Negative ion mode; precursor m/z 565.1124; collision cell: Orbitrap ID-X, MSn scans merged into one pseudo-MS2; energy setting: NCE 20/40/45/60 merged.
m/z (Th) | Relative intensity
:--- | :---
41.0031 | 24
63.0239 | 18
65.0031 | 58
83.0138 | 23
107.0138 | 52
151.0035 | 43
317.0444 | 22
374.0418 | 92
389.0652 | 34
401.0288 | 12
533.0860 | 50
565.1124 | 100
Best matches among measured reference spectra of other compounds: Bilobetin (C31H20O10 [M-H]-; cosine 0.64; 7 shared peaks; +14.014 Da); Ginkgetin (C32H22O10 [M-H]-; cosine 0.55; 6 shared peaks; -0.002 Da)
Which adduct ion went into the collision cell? [M-H]-
What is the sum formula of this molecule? C32H22O10
The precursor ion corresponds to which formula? C32H21O10-
Which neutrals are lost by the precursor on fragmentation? CH4O (methanol) to 533.0860
Class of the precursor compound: Biflavonoids and polyflavonoids
Origin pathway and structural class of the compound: Shikimates and Phenylpropanoids / Flavonoids
What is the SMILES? COc1ccc(-c2cc(=O)c3c(O)cc(O)c(-c4cc(-c5cc(=O)c6c(O)cc(O)cc6o5)ccc4OC)c3o2)cc1
Common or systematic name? Isoginkgetin
Natural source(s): Ginkgo biloba, Podocarpus neriifolius, among others
